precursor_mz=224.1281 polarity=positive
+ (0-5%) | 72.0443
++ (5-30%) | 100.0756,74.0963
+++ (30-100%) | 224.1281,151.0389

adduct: [M+H]+
formula: C12H17NO3
fragments: 151.0389 C8H7O3+; 100.0756 C5H10NO+; 74.0963 C4H12N+
neutral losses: C4H11N (diethylamine) to 151.0389
class: Methoxyphenols
smiles: CCN(CC)C(=O)c1ccc(O)c(OC)c1
name: Ethamivan
instrument: Orbitrap ID-X
collision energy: NCE 20%
